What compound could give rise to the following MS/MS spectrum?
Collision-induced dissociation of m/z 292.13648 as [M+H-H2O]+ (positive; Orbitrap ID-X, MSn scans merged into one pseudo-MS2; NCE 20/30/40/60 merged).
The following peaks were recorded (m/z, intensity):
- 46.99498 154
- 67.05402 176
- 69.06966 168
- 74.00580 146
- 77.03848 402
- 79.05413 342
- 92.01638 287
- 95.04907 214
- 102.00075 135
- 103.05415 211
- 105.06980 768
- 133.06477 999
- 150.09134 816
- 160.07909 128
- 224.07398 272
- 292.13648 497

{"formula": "C16H23NO3S", "name": "2-(cyclopentylsulfanyl)-N-[(4-hydroxy-4,5,6,7-tetrahydro-1-benzofuran-4-yl)methyl]acetamide", "smiles": "O=C(CSC1CCCC1)NCC1(O)CCCc2occc21"}
